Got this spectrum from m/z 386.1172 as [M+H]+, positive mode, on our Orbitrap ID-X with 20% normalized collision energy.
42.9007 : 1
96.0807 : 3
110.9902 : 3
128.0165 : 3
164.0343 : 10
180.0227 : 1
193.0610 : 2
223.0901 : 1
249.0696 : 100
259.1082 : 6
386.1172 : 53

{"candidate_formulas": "C10H21FN7O4PS (+0.5 ppm), C19H19N3O4S (+0.8 ppm), C14H22F3N3O2S2 (-1.6 ppm), C12H16F5N7S (-2.3 ppm), C16H18ClF2N5O2 (-4.6 ppm); 68 CHNOPSFCl formulas within 5 ppm", "formula": "C19H19N3O4S", "fragments": "259.1082 C14H15N2O3+, 249.0696 C12H13N2O2S+, 164.0343 C8H6NO3+, 128.0165 C5H6NOS+, 110.9902 C5H3OS+", "smiles": "O1COc2ccc(NC(=O)N3CC4CC(NC(=O)c5cccs5)C3C4)cc21"}
